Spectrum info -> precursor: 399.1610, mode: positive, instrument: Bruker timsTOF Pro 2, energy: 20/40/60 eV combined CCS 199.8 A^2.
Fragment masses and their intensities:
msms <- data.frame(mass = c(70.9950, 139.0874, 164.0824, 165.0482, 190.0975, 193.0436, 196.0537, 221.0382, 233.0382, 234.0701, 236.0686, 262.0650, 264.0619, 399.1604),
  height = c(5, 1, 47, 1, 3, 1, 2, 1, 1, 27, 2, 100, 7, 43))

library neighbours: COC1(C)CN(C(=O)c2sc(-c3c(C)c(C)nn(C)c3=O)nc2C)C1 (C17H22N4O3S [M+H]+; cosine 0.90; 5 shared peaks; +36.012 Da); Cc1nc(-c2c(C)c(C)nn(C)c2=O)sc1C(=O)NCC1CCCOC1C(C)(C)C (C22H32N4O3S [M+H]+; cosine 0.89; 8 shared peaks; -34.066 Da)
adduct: [M+H]+
candidate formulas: C14H17F3N10O (-0.4 ppm), C10H24FN10O2PS (+2.8 ppm), C19H22N6O2S (+3.1 ppm), C12H23FN6O8 (-6.1 ppm), C16H28FO8P (+7.9 ppm); 138 CHNOPSFCl formulas within 10 ppm
formula: C19H22N6O2S
fragments: 262.0650 C12H12N3O2S+; 234.0701 C11H12N3OS+; 164.0824 C8H10N3O+
smiles: C1(n2cc(C)cn2)CN(C(=O)c2sc(-c3c(C)c(C)nn(C)c3=O)nc2C)C1
